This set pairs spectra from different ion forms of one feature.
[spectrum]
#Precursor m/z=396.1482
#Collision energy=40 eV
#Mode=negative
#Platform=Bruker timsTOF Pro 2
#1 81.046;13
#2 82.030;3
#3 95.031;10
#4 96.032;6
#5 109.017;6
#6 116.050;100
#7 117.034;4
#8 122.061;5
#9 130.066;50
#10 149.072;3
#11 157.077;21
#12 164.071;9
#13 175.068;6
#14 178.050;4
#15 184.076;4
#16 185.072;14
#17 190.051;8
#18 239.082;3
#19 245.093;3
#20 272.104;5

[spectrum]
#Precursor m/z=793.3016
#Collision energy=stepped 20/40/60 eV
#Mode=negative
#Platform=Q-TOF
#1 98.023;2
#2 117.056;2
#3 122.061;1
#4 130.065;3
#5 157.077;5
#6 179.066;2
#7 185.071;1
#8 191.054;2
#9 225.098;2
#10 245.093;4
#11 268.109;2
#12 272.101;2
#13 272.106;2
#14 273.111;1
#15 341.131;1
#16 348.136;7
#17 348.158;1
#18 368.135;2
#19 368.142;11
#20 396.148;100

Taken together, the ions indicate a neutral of 397.1555 from 396.1482 as [M-H]-; 397.1544 from 793.3016 as [2M-H]-.
Neutral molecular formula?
C20H20FN5O3
MS2 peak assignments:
from the [M-H]- precursor, 164.071 C9H10NO2-, 157.077 C10H9N2-, 116.050 C8H6N-, 95.031 C6H4F-, 81.046 C4H5N2-
Connectivity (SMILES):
Fc1ccccc1Cn1nnc(NC(=O)C2CC(=O)N(Cc3ccco3)C2)c1C
